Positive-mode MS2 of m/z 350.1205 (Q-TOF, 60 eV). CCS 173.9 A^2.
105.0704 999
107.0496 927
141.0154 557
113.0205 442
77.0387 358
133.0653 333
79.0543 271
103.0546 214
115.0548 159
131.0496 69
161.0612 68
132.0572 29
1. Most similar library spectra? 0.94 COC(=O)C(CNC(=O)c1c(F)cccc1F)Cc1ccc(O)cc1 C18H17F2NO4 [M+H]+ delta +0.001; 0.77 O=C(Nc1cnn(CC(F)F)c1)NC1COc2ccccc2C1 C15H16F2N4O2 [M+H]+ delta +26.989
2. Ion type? [M+H]+
3. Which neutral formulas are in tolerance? C18H17F2NO4 (+1.9 ppm), C14H19N7S2 (-3.2 ppm), C13H18ClF2N5O2 (+4.3 ppm), C18H18ClF2N3 (-7.2 ppm), C11H22F2NO7P (+8.7 ppm); 83 CHNOPSFCl formulas within 10 ppm
4. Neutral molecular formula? C18H17F2NO4
5. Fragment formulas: 141.0154 C7H3F2O+, 133.0653 C9H9O+, 113.0205 C6H3F2+, 107.0496 C7H7O+, 105.0704 C8H9+, 103.0546 C8H7+, 79.0543 C6H7+, 77.0387 C6H5+
6. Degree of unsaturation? 10
7. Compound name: methyl 3-[(3,4-difluorophenyl)formamido]-2-[(4-hydroxyphenyl)methyl]propanoate
8. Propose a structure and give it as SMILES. COC(=O)C(CNC(=O)c1ccc(F)c(F)c1)Cc1ccc(O)cc1
